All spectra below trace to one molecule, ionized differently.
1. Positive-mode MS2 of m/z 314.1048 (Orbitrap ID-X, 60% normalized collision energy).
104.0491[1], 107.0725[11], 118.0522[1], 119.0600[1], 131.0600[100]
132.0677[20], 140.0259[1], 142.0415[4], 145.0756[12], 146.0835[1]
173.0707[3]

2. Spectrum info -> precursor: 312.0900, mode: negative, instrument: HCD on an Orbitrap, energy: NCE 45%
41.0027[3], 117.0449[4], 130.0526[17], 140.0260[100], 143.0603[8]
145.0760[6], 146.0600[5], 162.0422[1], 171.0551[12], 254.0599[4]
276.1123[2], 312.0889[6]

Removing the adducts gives 313.0975 from 314.1048 as [M+H]+, 313.0973 from 312.0900 as [M-H]-.
- Neutral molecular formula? C17H16ClN3O
- MS2 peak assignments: from the [M-H]- precursor, 171.0551 C10H7N2O-; 146.0600 C9H8NO-; 145.0760 C9H9N2-; 143.0603 C9H7N2-; 130.0526 C8H6N2-
- Structure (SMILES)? Cc1ccc(NC(=O)CCc2ccc3nc[nH]c3c2)cc1Cl
- Annotated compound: 3-(1H-1,3-BENZODIAZOL-5-YL)-N-(3-CHLORO-4-METHYLPHENYL)PROPANAMIDE
